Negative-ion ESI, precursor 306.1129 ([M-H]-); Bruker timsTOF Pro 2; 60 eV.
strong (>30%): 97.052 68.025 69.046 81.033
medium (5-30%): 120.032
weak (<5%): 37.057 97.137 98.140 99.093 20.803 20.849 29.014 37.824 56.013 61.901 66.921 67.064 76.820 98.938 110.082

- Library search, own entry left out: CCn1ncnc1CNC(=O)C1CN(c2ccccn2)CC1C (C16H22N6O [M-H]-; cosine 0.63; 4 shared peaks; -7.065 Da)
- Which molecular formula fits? C14H18ClN5O
- Elemental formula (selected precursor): C14H17ClN5O-
- Fragment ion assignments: 97.052 C3H5N4-, 69.046 C3H5N2-, 68.025 C2H2N3-
- Compound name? 1-[(1R)-1-(4-chlorophenyl)ethyl]-3-[(1-ethyl-1H-1,2,4-triazol-5-yl)methyl]urea
- Please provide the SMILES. CCn1ncnc1CNC(=O)NC(C)c1ccc(Cl)cc1
